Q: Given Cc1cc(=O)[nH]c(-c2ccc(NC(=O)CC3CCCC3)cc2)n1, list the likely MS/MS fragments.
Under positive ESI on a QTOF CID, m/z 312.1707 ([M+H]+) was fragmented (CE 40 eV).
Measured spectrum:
83.086 (26), 84.045 (363), 119.061 (731), 120.045 (46), 202.098 (999), 203.082 (105), 229.135 (150), 312.172 (262)
